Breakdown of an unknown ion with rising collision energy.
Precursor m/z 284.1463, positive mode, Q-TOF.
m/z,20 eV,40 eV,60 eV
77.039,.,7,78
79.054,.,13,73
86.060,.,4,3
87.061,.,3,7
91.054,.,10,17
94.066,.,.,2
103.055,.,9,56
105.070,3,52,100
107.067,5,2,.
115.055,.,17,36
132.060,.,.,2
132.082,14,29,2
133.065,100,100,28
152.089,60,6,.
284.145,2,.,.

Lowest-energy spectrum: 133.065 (C9H9O+) on top. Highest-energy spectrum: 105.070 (C8H9+) on top.
adduct	[M+H]+
fragments	152.089 C6H12F2NO+; 133.065 C9H9O+; 132.082 C6H11FNO+; 115.055 C9H7+; 105.070 C8H9+; 103.055 C8H7+; 91.054 C7H7+; 79.054 C6H7+
formula	C15H19F2NO2
name	4,4-difluoro-N-[(1S,2R)-2-hydroxy-2,3-dihydro-1H-inden-1-yl]-2,2-dimethylbutanamide
smiles	CC(C)(CC(F)F)C(=O)NC1c2ccccc2CC1O
